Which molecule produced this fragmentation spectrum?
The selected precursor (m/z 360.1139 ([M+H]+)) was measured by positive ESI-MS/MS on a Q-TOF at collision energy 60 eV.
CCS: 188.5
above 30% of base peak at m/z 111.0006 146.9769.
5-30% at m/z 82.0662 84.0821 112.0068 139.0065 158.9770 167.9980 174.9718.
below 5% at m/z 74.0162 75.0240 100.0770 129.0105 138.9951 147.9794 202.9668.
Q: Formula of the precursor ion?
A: C17H24Cl2NO3+
Q: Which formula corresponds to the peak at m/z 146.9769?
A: C6H5Cl2+
Q: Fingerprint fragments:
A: 84.0821 = tetrahydropyridinium (piperidine type)
Q: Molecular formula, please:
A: C17H23Cl2NO3
Q: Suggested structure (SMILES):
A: CC(C)COC1CCN(C(C(=O)O)c2ccc(Cl)c(Cl)c2)CC1
Q: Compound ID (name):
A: 2-(3,4-dichlorophenyl)-2-[4-(2-methylpropoxy)piperidin-1-yl]acetic acid
